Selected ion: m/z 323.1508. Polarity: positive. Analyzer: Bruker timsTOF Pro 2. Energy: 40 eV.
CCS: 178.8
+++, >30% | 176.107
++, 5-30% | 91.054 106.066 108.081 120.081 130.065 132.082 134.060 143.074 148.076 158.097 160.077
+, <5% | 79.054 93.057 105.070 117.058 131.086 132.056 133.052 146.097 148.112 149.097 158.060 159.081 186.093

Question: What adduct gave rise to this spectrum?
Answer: [M+H]+
Question: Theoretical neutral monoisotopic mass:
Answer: 322.1430
Question: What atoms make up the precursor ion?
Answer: C18H19N4O2+
Question: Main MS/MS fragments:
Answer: 176.107 C11H14NO+, 148.076 C9H10NO+, 134.060 C8H8NO+, 108.081 C7H10N+, 106.066 C7H8N+
Question: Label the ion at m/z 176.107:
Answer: C11H14NO+
Question: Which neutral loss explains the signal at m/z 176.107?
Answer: C7H5N3O
Question: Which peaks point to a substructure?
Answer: 91.054 = benzyl/tropylium
Question: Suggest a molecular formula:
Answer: C18H18N4O2
Question: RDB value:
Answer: 12
Question: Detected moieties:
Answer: amide; aniline nitrogen; nitrile; benzene ring; pyridine
Question: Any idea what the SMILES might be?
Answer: N#Cc1cccnc1NCc1cccc(NC(=O)C2CCCO2)c1
